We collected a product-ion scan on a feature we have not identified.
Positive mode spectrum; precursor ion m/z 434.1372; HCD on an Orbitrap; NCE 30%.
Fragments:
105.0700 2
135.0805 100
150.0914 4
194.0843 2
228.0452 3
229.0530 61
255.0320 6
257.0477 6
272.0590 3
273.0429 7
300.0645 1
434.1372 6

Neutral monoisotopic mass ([M+H]+): 434.1372 - 1.0073 = 433.1299 Da
Mass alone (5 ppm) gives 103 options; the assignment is C23H20ClN5O2, error -1.5 ppm, RDBE 16.
Assign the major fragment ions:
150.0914 C9H12NO+, loss of C14H9ClN4O
135.0805 C9H11O+, loss of C14H10ClN5O
The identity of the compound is COc1ccc(C(C)NC(=O)c2nnn(-c3ccc(Cl)cc3)c2-c2cccnc2)cc1, formula C23H20ClN5O2.
